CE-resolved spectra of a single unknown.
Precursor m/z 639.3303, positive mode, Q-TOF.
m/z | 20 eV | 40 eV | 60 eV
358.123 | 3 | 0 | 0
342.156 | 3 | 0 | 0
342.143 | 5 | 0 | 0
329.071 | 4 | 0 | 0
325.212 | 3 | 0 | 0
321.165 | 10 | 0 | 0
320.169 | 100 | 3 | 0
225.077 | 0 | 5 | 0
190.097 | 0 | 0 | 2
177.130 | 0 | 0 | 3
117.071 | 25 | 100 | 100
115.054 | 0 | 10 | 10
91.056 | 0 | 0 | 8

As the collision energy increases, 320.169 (C18H26NO2S+) gives way to 117.071 (C9H9+) as the dominant ion.
Q: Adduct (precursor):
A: [2M+H]+
Q: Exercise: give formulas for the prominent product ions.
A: 320.169 C18H26NO2S+; 117.071 C9H9+; 115.054 C9H7+
Q: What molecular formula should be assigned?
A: C18H25NO2S
Q: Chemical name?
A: N-cyclohexyl-2-(3-phenylprop-2-ene-1-sulfinyl)propanamide
Q: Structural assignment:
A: CC(C(=O)NC1CCCCC1)S(=O)CC=Cc1ccccc1
